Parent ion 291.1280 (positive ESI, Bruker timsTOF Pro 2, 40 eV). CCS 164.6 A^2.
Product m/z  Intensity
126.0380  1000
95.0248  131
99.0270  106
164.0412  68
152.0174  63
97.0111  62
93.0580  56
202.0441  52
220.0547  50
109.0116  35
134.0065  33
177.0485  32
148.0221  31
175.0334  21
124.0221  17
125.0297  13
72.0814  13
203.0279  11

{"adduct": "[M+H]+", "neutral_mass": "290.1201", "formula": "C14H18N4OS", "groups": "amide, tertiary amine, pyrrolidine, thiophene, imidazole", "smiles": "O=C(NCC(c1cccs1)N1CCCC1)c1ncc[nH]1"}
